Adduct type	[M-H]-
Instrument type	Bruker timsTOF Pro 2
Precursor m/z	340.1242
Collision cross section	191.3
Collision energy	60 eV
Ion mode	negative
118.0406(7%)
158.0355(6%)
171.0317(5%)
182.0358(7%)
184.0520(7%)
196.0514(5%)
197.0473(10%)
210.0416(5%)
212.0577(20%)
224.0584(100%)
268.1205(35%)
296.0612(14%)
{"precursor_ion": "C17H18N5OS-", "formula": "C17H19N5OS", "rdbe": "11", "smiles": "Cc1csc(-c2cnc(C=Cc3ccnn3CC(C)C)[nH]c2=O)n1"}
